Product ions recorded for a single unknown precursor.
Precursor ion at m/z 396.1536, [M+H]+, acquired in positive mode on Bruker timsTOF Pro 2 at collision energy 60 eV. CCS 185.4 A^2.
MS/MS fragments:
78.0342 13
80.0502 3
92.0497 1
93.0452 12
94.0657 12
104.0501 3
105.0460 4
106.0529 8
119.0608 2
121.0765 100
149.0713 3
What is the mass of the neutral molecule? 395.1457. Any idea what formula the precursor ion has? C19H21F3N3O3+. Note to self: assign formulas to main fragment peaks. 149.0713 C8H9N2O+; 121.0765 C7H9N2+; 106.0529 C6H6N2+; 93.0452 C5H5N2+; 78.0342 C5H4N+. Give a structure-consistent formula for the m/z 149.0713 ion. C8H9N2O+. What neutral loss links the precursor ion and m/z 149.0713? C11H12F3NO2. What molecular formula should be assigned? C19H20F3N3O3. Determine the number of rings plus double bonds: 10. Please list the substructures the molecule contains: amide, aniline nitrogen, benzene ring, pyridine, morpholine, trifluoromethyl. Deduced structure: CN(C)c1cccnc1C(=O)N1CCOC(c2cccc(OC(F)(F)F)c2)C1.
